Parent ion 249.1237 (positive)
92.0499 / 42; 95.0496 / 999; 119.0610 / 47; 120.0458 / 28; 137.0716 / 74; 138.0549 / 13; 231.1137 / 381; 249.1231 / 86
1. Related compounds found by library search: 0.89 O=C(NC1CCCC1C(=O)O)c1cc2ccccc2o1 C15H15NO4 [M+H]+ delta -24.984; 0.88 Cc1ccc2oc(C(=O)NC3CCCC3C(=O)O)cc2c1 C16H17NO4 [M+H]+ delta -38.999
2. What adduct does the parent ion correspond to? [M+H]+
3. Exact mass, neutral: 248.1161
4. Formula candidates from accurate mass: C13H16N2O3 (+1.3 ppm), C13H19ClF2 (+8.4 ppm), C13H16F4 (-9.6 ppm); 11 CHNOPSFCl formulas within 10 ppm
5. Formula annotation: C13H16N2O3
6. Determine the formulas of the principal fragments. 231.1137 C13H15N2O2+, 137.0716 C7H9N2O+, 119.0610 C7H7N2+, 95.0496 C6H7O+, 92.0499 C6H6N+
7. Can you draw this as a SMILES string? Cc1cccc(C(=O)NC2CCCC2C(=O)O)n1
8. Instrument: Bruker timsTOF Pro 2
9. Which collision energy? 20 eV
10. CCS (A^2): 155.9
